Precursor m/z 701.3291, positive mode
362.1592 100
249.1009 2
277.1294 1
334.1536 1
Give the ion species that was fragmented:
[2M+Na]+
What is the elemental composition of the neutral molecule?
C18H21N5O2
Identify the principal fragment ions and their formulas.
362.1592 C18H21N5NaO2+
2D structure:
OC1(Cn2ccnn2)CCCN(Cc2ncc(-c3ccccc3)o2)C1
Which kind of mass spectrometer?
Bruker timsTOF Pro 2
Which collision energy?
20/40/60 eV combined
CCS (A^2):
261.2
